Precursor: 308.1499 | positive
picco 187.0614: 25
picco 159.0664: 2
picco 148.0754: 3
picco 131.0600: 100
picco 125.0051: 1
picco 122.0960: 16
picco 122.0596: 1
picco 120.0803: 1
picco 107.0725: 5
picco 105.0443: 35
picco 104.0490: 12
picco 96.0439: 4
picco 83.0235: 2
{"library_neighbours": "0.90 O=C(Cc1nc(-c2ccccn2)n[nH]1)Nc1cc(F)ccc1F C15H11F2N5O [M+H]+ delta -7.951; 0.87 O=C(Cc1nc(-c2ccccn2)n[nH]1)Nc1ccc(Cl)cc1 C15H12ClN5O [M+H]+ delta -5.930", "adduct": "[M+H]+", "neutral_mass": "307.1433", "candidate_formulas": "C9H18F5N5O (-1.7 ppm), C17H17N5O (-2.2 ppm), C9H19ClFN9 (-3.2 ppm); 12 CHNOPSFCl formulas within 5 ppm", "formula": "C17H17N5O", "fragments": "187.0614 C9H7N4O+, 122.0960 C8H12N+, 107.0725 C7H9N+, 104.0490 C7H6N+", "groups": "amide, benzene ring, pyridine", "smiles": "Cc1cc(C)cc(NC(=O)Cc2nc(-c3ccccn3)n[nH]2)c1", "name": "N~1~-(3,5-DIMETHYLPHENYL)-2-[3-(2-PYRIDYL)-1H-1,2,4-TRIAZOL-5-YL]ACETAMIDE", "instrument": "Orbitrap ID-X", "collision_energy": "NCE 60%"}
